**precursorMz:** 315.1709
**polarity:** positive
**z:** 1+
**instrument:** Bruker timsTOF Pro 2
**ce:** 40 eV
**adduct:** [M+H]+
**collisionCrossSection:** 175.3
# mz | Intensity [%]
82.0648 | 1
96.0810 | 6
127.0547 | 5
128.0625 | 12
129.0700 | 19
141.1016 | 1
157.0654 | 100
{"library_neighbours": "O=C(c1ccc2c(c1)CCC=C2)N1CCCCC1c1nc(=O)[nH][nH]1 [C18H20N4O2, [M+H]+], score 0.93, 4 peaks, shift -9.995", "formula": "C18H22N2O3", "fragments": "157.0654 C11H9O+; 129.0700 C10H9+; 128.0625 C10H8+; 127.0547 C10H7+; 96.0810 C6H10N+", "smiles": "NC(=O)CC1(O)CCCN(C(=O)c2ccc3c(c2)CCC=C3)C1"}
